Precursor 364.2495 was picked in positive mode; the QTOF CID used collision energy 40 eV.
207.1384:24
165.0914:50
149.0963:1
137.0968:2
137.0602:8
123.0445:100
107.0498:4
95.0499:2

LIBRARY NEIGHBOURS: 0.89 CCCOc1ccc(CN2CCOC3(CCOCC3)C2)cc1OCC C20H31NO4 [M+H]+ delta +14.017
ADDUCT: [M+H]+
NEUTRAL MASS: 363.2410
FORMULA: C21H33NO4
DIAGNOSTIC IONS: 107.0498 = hydroxybenzyl
GROUPS: tertiary amine; benzene ring; morpholine
SMILES: CCCOc1ccc(CN2CCOC3(CCOCC3)C2)c(OCCC)c1
